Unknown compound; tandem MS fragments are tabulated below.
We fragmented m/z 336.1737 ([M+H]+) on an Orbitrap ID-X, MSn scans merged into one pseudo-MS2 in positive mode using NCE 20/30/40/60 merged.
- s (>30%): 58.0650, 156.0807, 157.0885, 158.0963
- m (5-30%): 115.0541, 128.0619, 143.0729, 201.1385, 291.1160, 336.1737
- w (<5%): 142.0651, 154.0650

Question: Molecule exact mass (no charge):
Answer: 335.1667
Question: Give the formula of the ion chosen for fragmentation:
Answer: C17H26N3O2S+
Question: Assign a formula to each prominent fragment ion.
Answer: 291.1160 C15H19N2O2S+, 201.1385 C13H17N2+, 158.0963 C11H12N+, 157.0885 C11H11N+, 156.0807 C11H10N+, 143.0729 C10H9N+, 115.0541 C9H7+, 58.0650 C3H8N+
Question: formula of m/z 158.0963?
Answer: C11H12N+
Question: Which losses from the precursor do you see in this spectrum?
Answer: C2H7N (dimethylamine or ethylamine) to 291.1160
Question: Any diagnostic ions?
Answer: 58.0650 = dimethyliminium
Question: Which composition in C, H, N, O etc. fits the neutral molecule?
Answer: C17H25N3O2S
Question: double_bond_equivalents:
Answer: 7
Question: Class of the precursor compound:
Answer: Organoheterocyclic compounds > Indoles and derivatives > Tryptamines and derivatives
Question: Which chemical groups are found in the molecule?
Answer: tertiary amine, sulfonamide, benzene ring, indole, pyrrolidine
Question: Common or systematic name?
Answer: Almotriptan
Question: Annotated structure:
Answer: CN(C)CCc1c[nH]c2ccc(CS(=O)(=O)N3CCCC3)cc12
